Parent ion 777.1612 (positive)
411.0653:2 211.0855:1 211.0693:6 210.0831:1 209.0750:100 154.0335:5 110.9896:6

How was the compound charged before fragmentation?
[2M+H]+
Identify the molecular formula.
C18H17ClN4O2S
Assign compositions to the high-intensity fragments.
209.0750 C10H13N2OS+; 154.0335 C7H8NOS+; 110.9896 C5H3OS+
Rings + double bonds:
12
Deduced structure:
O=C(c1cccs1)N1CCN(Cc2nnc(-c3ccccc3Cl)o2)CC1
Instrument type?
Bruker timsTOF Pro 2
CE:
60 eV
CCS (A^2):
264.7
